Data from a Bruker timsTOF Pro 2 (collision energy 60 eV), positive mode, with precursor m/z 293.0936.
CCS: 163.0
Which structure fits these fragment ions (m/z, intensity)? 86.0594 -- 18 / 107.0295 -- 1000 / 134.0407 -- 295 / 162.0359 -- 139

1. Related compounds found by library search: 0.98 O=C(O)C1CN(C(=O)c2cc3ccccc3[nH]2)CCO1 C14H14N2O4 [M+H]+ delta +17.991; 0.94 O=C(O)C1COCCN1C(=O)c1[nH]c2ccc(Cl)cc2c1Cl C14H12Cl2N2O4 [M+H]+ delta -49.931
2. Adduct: [M+H]+
3. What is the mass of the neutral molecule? 292.0859
4. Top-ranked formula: C14H13FN2O4
5. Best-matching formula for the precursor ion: C14H14FN2O4+
6. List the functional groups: carboxylic acid; amide; benzene ring; indole; morpholine; aryl fluoride
7. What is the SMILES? O=C(O)C1CN(C(=O)c2cc3c(F)cccc3[nH]2)CCO1
